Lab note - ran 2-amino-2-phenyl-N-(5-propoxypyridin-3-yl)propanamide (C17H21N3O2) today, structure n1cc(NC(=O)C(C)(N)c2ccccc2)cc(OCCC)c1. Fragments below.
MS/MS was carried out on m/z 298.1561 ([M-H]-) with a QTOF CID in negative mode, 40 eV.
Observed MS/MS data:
298.158 3 C17H20N3O2-
179.082 3 C9H11N2O2-
151.088 48 C8H11N2O-
135.020 71 C6H3N2O2-
109.041 8 C5H5N2O-
108.033 100 C5H4N2O-
80.038 3 C4H4N2-
CCS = 180.3
